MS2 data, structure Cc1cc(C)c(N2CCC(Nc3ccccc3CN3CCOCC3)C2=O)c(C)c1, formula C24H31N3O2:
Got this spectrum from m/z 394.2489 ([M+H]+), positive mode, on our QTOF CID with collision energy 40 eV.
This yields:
peaks:
  106.0660: 3  # C7H8N+
  132.0817: 31  # C9H10N+
  134.0974: 3  # C9H12N+
  144.0817: 32  # C10H10N+
  146.0974: 6  # C10H12N+
  148.1130: 22  # C10H14N+
  158.0975: 15  # C11H12N+
  172.0767: 2  # C11H10NO+
  172.1127: 2  # C12H14N+
  200.1078: 30  # C13H14NO+
  289.1707: 4  # C20H21N2+
  307.1809: 100  # C20H23N2O+
Ion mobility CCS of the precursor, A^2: 195.3
